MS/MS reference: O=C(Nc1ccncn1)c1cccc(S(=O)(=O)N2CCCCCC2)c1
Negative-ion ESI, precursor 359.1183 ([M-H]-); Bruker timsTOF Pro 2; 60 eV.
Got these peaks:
63.9633 3 <O2S->; 64.9701 4 <HO2S->; 76.0316 6 <C6H4->; 94.0403 7 <C4H4N3->; 120.0208 39 <C5H2N3O->; 162.0595 16 <C6H12NO2S->; 169.0415 14; 196.0514 43 <C11H6N3O->; 197.0589 100
CCS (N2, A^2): 184.6
